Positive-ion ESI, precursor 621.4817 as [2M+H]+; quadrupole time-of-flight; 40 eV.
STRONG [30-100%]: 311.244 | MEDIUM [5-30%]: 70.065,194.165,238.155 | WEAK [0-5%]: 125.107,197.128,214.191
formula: C16H30N4O2
smiles: CCN(CC)C(=O)N1CCCC(CNC(=O)C2CCCN2)C1
name: N,N-diethyl-3-{[(pyrrolidin-2-yl)formamido]methyl}piperidine-1-carboxamide
